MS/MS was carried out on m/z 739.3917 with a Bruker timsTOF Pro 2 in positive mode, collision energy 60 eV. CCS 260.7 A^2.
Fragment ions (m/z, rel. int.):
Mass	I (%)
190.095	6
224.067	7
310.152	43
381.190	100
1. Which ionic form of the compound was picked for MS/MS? [2M+Na]+
2. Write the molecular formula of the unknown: C19H26N4O3
3. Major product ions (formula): 381.190 C19H26N4NaO3+; 190.095 C8H13N3NaO+
4. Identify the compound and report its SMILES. CCNC(=O)N1CCC(NC(=O)C2CCCN2C(=O)c2ccccc2)C1
